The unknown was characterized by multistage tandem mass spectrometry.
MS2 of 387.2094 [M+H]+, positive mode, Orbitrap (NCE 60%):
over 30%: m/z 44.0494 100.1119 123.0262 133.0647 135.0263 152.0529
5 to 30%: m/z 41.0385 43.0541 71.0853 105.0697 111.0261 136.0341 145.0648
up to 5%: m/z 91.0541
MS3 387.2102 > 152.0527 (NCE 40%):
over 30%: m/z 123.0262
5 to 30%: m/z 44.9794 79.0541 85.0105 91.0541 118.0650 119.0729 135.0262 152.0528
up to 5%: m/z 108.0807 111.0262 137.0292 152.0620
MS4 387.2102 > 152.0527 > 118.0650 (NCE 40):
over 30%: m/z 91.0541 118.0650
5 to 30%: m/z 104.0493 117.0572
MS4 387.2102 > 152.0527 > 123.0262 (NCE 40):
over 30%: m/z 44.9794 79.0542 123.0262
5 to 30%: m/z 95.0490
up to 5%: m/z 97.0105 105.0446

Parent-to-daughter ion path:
C22H31N2O2S+ -(C14H21NO2)-> C8H10NS+ -(H2S)-> C8H8N+
C22H31N2O2S+ -(C14H21NO2)-> C8H10NS+ -(CH3N)-> C7H7S+
{"formula": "C22H30N2O2S", "smiles": "CCC(C)CNCC(=O)N1CCc2sccc2C1COc1cccc(C)c1", "name": "RU-SKI 43"}
